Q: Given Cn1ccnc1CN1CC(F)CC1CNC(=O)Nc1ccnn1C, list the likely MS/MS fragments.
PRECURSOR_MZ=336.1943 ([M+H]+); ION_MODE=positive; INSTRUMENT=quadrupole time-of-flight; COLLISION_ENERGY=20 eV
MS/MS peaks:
peak_mz | relative abundance
:-: | :-:
336.1947 | 379
239.1307 | 194
218.1043 | 69
213.1516 | 999
196.1249 | 88
124.0513 | 98
95.0611 | 169
